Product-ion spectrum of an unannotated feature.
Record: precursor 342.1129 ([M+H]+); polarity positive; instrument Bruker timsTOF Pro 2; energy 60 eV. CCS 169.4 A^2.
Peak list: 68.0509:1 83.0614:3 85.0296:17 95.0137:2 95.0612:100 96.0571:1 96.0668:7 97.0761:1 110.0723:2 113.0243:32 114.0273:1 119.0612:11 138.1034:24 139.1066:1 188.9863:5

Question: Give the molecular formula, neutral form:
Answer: C14H19N3O5S
Question: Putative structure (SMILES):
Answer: c1cc(C(=O)OC)oc1S(=O)(=O)N(Cc1cnn(C)c1)C(C)C
